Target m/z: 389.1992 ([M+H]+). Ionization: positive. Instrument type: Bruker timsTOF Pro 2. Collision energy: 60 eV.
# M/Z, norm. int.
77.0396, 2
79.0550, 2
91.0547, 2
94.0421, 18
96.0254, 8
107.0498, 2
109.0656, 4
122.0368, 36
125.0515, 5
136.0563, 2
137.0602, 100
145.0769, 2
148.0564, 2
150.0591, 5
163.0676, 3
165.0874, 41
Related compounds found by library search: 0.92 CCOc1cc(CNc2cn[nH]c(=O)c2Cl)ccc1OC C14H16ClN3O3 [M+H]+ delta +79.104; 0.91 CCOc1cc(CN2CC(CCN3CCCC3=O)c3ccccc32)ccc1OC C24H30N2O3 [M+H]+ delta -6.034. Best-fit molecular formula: C20H25FN4O3. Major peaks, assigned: 163.0676 C9H8FN2+, 150.0591 C8H7FN2+, 137.0602 C8H9O2+, 125.0515 C6H6FN2+, 96.0254 C5H3FN+. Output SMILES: CCOc1cc(CNC(=O)NC2CCN(c3ncccc3F)C2)ccc1OC.
